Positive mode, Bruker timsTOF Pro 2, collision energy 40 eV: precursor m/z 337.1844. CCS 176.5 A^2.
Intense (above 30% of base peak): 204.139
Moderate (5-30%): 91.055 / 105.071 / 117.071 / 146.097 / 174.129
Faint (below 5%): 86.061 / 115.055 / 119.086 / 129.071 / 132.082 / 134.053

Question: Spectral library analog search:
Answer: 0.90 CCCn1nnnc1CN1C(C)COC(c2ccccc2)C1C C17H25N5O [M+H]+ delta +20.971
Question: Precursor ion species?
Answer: [M+H]+
Question: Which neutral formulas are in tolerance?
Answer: C16H29FO4S (+0.2 ppm), C17H22F2N4O (+2.8 ppm), C16H32O3S2 (-6.4 ppm), C12H22F6N4 (+6.7 ppm); 29 CHNOPSFCl formulas within 10 ppm
Question: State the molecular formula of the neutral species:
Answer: C17H22F2N4O
Question: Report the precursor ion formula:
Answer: C17H23F2N4O+
Question: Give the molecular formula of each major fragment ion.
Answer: 204.139 C13H18NO+
Question: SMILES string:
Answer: CC1COC(c2ccccc2)C(C)N1Cc1ncnn1CC(F)F
